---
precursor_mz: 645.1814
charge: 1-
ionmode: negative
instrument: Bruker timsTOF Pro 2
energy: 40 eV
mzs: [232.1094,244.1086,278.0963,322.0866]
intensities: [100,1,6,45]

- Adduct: [2M-H]-
- What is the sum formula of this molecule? C14H17N3O4S
- Annotated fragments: 322.0866 C14H16N3O4S-, 232.1094 C12H14N3O2-
- Structure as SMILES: NC(=O)NCc1ccc(C(=O)NC2(C(=O)O)CCSC2)cc1
